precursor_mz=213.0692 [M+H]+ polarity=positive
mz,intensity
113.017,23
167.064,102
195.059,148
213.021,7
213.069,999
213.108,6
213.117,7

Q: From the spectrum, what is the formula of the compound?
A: C9H12N2O2S
Q: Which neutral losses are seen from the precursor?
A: H2O (water) to 195.059; CH2O2 (formic acid (or H2O + CO)) to 167.064
Q: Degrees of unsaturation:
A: 5
Q: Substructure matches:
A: carboxylic acid; piperidine; thiazole
Q: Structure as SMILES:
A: O=C(O)C1CCN(c2nccs2)CC1
Q: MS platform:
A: Orbitrap ID-X
Q: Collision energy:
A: 20% (normalized)
